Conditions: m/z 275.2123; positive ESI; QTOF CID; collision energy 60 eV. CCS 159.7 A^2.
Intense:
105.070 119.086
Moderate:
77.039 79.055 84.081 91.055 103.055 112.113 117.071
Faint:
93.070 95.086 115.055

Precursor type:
[M+H]+
Mass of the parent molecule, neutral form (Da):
274.2045
Which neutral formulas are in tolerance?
C17H26N2O (+1.9 ppm), C14H27FN2O2 (-2.3 ppm), C16H31ClO (-4.8 ppm); 5 CHNOPSFCl formulas within 10 ppm
What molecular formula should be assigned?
C17H26N2O
Which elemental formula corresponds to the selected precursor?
C17H27N2O+
Functional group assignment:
amide, primary amine, benzene ring, piperidine
Known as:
1-[2-(2-aminoethyl)piperidin-1-yl]-3-(2-methylphenyl)propan-1-one
Structural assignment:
C(CN)C1CCCCN1C(=O)CCc1ccccc1C
